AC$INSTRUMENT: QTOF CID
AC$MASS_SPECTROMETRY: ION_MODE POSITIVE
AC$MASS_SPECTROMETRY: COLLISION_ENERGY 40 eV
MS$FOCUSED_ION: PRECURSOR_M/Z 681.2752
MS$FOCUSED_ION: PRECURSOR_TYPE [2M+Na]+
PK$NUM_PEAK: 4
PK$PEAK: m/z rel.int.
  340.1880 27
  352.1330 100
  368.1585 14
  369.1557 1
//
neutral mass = 329.1427
formula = C19H20FNO3
